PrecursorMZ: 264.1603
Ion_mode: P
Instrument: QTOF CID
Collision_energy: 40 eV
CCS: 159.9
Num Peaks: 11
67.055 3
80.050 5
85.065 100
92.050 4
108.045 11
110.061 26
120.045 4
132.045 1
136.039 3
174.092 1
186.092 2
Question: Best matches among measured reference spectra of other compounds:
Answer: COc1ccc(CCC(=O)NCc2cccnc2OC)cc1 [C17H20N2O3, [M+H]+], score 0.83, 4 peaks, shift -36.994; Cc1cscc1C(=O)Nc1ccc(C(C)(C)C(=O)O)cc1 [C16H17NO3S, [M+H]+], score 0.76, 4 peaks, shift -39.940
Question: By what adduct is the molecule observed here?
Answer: [M+H]+
Question: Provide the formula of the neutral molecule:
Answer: C15H21NO3
Question: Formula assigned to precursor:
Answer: C15H22NO3+
Question: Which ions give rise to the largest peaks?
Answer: 110.061 C6H8NO+; 108.045 C6H6NO+; 85.065 C5H9O+
Question: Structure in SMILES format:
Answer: CC(C)Oc1ccccc1NC(=O)C1OCCC1C
